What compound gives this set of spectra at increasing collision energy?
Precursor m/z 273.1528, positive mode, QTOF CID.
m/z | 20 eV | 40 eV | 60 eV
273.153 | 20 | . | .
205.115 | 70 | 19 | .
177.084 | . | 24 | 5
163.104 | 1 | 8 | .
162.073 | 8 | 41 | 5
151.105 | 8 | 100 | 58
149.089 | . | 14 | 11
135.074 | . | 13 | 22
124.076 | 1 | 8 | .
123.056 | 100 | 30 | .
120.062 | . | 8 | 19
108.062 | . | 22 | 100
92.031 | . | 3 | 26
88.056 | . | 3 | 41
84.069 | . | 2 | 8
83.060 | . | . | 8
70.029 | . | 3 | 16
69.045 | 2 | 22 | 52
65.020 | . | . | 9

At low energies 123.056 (C6H7N2O+) dominates the spectrum; 108.062 (C4H8F2N+) does so at high energies.
- Adduct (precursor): [M+H]+
- Write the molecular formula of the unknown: C12H18F2N4O
- Which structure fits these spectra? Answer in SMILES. O=C(CCn1cccn1)N1CCN(CC(F)F)CC1
